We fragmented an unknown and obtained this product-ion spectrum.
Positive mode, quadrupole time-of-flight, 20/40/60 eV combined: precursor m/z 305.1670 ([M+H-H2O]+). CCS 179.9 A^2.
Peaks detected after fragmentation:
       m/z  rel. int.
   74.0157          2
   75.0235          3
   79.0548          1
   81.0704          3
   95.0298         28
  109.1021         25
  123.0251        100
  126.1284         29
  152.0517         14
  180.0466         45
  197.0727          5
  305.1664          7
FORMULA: C17H23FN2O3
SMILES: C1CCCCCC1(O)CNC(=O)CNC(=O)c1ccc(F)cc1
NAME: 2-[(4-fluorophenyl)formamido]-N-[(1-hydroxycycloheptyl)methyl]acetamide
